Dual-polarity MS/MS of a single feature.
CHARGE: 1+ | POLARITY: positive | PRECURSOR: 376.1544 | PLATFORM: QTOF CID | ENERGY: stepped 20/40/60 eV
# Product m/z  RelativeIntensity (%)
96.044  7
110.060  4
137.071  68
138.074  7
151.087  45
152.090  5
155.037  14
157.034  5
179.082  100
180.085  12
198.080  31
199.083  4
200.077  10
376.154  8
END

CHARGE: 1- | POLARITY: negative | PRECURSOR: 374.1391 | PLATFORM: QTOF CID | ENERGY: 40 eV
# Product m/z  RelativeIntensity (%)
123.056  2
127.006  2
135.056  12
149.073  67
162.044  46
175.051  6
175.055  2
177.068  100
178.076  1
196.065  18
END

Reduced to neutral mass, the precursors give 375.1471 from 376.1544 as [M+H]+, 375.1464 from 374.1391 as [M-H]-.
- Empirical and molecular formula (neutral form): C18H22ClN5O2
- Which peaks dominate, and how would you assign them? from the [M+H]+ precursor, 198.080 C9H13ClN3+, 179.082 C9H11N2O2+, 155.037 C7H8ClN2+, 151.087 C8H11N2O+, 137.071 C7H9N2O+
- Output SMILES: Cc1nc(C)c(CCC(=O)N2CCN(c3ccc(Cl)cn3)CC2)c(=O)[nH]1
- Molecule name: 5-{3-[4-(5-chloropyridin-2-yl)piperazin-1-yl]-3-oxopropyl}-2,6-dimethyl-3,4-dihydropyrimidin-4-one
